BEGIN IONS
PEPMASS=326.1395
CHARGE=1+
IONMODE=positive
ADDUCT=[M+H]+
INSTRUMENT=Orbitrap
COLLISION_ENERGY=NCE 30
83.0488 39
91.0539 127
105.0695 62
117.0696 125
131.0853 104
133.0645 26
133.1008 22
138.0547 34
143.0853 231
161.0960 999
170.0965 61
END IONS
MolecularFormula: C19H19NO4
Inferred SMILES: O=C(Nc1ccc2c(c1)OCO2)C1(c2ccccc2)CCOCC1
